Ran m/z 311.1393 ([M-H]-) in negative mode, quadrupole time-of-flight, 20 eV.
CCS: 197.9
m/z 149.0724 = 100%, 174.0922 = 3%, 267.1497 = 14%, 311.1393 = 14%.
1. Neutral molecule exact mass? 312.1474
2. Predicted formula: C18H20N2O3
3. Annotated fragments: 267.1497 C17H19N2O-; 174.0922 C11H12NO-; 149.0724 C8H9N2O-
4. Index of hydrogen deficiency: 10
5. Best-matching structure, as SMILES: Cc1ccc(C)c(CN(C)C(=O)c2ccc(C(=O)O)c(C)n2)c1
